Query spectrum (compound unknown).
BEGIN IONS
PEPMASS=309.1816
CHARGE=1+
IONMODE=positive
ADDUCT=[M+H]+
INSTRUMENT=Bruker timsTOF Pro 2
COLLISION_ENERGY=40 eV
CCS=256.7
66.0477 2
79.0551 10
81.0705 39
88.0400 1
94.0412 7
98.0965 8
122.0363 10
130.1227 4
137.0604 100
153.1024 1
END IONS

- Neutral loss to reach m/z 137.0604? C8H16N2O2
- Which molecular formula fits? C16H24N2O4
- Sum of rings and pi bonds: 6
- Molecular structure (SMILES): COCC1(CNC(=O)NCc2ccc(O)c(OC)c2)CCC1
